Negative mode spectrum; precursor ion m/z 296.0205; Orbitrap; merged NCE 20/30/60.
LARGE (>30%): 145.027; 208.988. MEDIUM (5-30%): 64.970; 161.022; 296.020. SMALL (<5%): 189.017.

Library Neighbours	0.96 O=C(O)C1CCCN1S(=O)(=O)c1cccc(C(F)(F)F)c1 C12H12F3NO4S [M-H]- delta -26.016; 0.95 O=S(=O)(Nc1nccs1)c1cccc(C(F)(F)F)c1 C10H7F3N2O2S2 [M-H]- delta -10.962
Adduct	[M-H]-
Candidate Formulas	C11H3F4N5O (+1.4 ppm), C10H10F3NO4S (-1.6 ppm), C8H4F5N5O2 (-2.5 ppm); 27 CHNOPSFCl formulas within 5 ppm
Formula	C10H10F3NO4S
Fragments	145.027 C7H4F3-, 64.970 HO2S-
Groups	carboxylic acid, sulfonamide, benzene ring, trifluoromethyl
Smiles	CN(CC(=O)O)S(=O)(=O)c1ccc(C(F)(F)F)cc1
